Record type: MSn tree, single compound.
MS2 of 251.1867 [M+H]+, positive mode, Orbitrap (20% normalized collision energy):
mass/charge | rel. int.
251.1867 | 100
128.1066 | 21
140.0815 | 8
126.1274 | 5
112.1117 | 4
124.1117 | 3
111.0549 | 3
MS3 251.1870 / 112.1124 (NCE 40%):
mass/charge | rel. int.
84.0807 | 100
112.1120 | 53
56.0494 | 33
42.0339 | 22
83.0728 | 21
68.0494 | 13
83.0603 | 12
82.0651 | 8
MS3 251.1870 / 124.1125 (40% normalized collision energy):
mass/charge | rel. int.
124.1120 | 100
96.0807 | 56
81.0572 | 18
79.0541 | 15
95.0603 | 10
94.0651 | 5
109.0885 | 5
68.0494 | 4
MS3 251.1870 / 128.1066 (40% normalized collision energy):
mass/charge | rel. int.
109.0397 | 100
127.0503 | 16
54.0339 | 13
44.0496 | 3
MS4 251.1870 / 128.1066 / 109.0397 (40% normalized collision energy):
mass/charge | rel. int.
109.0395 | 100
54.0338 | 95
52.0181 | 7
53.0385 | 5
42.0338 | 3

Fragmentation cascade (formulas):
C13H23N4O+, minus C6H9N3O gives C7H14N+
C13H23N4O+, minus C5H9N3O gives C8H14N+
C13H23N4O+, minus C6H9N3 gives C7H14NO+
- Based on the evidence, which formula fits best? C13H22N4O
- Enter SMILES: CCN1CCCC(CNC(=O)c2ccn(C)n2)C1
